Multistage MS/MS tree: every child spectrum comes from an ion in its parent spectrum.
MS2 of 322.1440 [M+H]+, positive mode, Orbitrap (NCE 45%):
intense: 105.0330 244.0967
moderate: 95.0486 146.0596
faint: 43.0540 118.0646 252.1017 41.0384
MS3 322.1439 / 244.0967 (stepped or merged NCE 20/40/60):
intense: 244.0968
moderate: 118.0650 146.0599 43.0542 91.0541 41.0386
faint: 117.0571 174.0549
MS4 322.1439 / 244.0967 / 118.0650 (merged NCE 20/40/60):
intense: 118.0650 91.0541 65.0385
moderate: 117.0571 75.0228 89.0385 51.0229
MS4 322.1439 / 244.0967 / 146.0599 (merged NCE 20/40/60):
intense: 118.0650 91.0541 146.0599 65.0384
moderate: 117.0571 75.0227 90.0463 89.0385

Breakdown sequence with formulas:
C20H20NO3+, minus C6H6 gives C14H14NO3+, minus C6H6O3 gives C8H8N+
C20H20NO3+, minus C6H6 gives C14H14NO3+, minus C5H6O2 gives C9H8NO+
{"formula": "C20H19NO3", "class": "Organooxygen compounds", "smiles": "c1(C)c(C(=O)c2ccccc2)oc2cc(NC(=O)C(C)C)ccc12"}
